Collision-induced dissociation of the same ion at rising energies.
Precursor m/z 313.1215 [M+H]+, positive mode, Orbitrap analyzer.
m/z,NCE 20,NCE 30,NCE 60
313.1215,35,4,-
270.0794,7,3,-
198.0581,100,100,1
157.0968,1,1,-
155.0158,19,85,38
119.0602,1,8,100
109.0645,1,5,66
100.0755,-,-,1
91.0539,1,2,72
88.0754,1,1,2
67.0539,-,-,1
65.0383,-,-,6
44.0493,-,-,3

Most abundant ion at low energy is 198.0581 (C9H12NO2S+); at high energy it is 119.0602 (C7H7N2+).
- Top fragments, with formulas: 198.0581 C9H12NO2S+; 155.0158 C7H7O2S+; 119.0602 C7H7N2+; 91.0539 C7H7+
- Formula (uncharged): C14H20N2O4S
- Tentative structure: Cc1ccc(S(=O)(=O)N(C)CC(=O)N2CCOCC2)cc1
